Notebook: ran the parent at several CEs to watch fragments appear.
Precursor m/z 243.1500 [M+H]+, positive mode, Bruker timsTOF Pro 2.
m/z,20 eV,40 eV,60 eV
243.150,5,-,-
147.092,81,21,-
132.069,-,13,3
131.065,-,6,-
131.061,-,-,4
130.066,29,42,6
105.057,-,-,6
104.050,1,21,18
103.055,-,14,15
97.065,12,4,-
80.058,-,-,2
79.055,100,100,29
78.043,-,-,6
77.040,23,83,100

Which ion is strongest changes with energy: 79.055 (C6H7+) at the low end, 77.040 (C6H5+) at the high end.
FORMULA: C15H18N2O
SMILES: CC(NC1C=CC(CO)C1)c1ccc(C#N)cc1
NAME: 4-(1-{[(1S,4R)-4-(hydroxymethyl)cyclopent-2-en-1-yl]amino}ethyl)benzonitrile
